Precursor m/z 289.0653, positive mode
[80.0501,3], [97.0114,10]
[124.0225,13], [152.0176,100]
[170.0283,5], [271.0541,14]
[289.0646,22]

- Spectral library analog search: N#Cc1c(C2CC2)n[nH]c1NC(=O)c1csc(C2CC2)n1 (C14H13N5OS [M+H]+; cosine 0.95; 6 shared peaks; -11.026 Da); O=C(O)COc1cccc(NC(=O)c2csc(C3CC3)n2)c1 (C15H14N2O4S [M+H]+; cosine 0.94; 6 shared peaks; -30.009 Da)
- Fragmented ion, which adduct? [M+H]+
- Which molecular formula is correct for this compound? C14H12N2O3S
- What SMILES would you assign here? C1(c2nc(C(=O)Nc3ccc4c(c3)OCO4)cs2)CC1
- Instrument: Bruker timsTOF Pro 2
- CE: stepped 20/40/60 eV
- Collision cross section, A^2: 166.1
